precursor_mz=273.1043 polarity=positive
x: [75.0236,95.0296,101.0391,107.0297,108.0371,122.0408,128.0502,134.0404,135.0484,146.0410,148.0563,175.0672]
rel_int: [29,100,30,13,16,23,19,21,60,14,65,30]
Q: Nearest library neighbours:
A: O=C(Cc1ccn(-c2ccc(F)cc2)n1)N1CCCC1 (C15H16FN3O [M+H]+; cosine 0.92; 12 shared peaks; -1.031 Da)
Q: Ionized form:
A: [M+H]+
Q: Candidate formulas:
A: C7H20N4O3S2 (-2.4 ppm), C15H13FN2O2 (+3.4 ppm), C12H17FN2O2S (-9.0 ppm); 30 CHNOPSFCl formulas within 10 ppm
Q: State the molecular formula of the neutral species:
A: C15H13FN2O2
Q: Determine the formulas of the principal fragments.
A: 175.0672 C10H8FN2+; 146.0410 C9H5FN+; 95.0296 C6H4F+
Q: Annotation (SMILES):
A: C#CC(C)OC(=O)Cc1ccn(-c2ccc(F)cc2)n1
Q: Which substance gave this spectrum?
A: but-3-yn-2-yl 2-[1-(4-fluorophenyl)-1H-pyrazol-3-yl]acetate
Q: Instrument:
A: Bruker timsTOF Pro 2
Q: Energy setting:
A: 60 eV
Q: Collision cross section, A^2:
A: 164.8
